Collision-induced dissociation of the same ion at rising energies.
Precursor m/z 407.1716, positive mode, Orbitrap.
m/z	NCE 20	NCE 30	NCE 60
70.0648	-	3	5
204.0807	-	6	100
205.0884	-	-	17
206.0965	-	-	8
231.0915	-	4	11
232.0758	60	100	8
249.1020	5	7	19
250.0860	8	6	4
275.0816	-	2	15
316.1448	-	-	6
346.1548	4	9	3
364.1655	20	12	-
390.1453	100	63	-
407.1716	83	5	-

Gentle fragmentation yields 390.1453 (C22H20N3O4+) as the main ion, while stronger fragmentation makes 204.0807 (C15H10N+) the main ion.
adduct	[M+H]+
fragments	390.1453 C22H20N3O4+, 364.1655 C21H22N3O3+, 275.0816 C17H11N2O2+, 249.1020 C16H13N2O+, 232.0758 C16H10NO+, 231.0915 C16H11N2+, 205.0884 C15H11N+, 204.0807 C15H10N+
formula	C22H22N4O4
class	Organoheterocyclic compounds > Quinolines and derivatives > Phenylquinolines
name	EiM08-12208
smiles	OC(=O)C(CCCNC(N)=O)NC(=O)c1cc(-c2ccccc2)nc2ccccc12
